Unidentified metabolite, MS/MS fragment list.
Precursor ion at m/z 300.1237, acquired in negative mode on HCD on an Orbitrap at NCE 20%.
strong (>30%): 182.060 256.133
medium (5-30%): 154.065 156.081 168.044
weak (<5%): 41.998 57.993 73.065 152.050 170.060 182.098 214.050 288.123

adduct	[M-H]-
fragments	256.133 C16H18NO2-; 182.060 C12H8NO-; 154.065 C11H8N-
formula	C17H19NO4
rdbe	9
smiles	CC(C)(C)OC(=O)NC(C(=O)O)c1ccc2ccccc2c1
